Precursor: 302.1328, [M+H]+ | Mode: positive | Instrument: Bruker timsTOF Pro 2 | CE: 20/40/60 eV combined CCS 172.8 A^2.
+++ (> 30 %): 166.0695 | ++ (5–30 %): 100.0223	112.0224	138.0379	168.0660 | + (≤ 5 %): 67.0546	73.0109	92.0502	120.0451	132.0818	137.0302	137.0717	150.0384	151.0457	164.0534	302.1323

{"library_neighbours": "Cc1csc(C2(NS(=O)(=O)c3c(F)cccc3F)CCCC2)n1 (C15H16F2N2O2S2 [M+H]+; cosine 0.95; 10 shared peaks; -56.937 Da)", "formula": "C16H19N3OS", "fragments": "166.0695 C9H12NS+; 112.0224 C5H6NS+; 100.0223 C4H6NS+", "smiles": "Cc1cncc(C(=O)NC2(c3nc(C)cs3)CCCC2)c1"}
